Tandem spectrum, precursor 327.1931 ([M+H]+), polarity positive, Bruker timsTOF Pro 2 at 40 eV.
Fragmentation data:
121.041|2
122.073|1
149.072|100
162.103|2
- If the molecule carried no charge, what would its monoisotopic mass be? 326.1855
- Composition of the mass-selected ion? C17H23N6O+
- Annotate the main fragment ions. 149.072 C8H9N2O+
- Which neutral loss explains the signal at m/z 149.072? C9H14N4
- MolecularFormula: C17H22N6O
- Functional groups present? amide; pyrazole
- Which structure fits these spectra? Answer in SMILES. O=C(NCc1nnc(C2CC2)n1C1CC1)c1cnn2c1CCCC2
- Which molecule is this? N-[(4,5-dicyclopropyl-4H-1,2,4-triazol-3-yl)methyl]-4H,5H,6H,7H-pyrazolo[1,5-a]pyridine-3-carboxamide
